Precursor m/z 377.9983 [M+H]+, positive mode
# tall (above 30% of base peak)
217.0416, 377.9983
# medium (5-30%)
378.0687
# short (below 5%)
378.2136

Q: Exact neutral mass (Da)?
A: 376.9905
Q: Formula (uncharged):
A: C15H9Cl2N5OS
Q: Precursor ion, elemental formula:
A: C15H10Cl2N5OS+
Q: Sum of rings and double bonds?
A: 13
Q: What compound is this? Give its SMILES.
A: c1(COc2ccc(Cl)cc2Cl)nn2c(-c3ccncc3)nnc2s1
Q: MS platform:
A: Orbitrap ID-X
Q: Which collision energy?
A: NCE 20
